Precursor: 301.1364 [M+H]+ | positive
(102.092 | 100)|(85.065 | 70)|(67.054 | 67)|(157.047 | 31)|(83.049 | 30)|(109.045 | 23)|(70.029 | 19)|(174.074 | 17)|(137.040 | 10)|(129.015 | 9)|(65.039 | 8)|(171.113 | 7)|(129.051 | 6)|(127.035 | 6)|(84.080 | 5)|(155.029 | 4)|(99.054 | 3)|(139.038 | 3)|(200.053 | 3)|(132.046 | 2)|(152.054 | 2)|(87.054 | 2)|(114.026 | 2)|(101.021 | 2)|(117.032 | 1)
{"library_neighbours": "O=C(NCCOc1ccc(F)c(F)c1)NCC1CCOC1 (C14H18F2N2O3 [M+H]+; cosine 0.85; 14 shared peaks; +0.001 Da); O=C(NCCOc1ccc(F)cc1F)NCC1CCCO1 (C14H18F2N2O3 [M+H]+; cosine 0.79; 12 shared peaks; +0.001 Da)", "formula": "C14H18F2N2O3", "smiles": "N(CCOc1ccc(F)cc1F)C(=O)NCC1CCOC1", "instrument": "Bruker timsTOF Pro 2", "collision_energy": "40 eV", "ccs": "165.9"}
